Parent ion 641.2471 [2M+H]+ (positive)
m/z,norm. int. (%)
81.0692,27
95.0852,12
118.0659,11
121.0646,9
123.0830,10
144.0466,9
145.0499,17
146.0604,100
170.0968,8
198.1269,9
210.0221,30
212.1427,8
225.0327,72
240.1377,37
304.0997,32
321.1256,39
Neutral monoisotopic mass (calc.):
320.1195
Assigned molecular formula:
C16H20N2O3S
Note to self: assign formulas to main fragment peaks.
225.0327 C9H9N2O3S+; 210.0221 C9H8NO3S+; 146.0604 C9H8NO+
Resolved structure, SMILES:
NS(=O)(=O)c1ccc2c(c1)N(C(=O)CC1=CCCCC1)CC2
MS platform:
Bruker timsTOF Pro 2
Energy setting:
60 eV
Collision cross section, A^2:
239.2
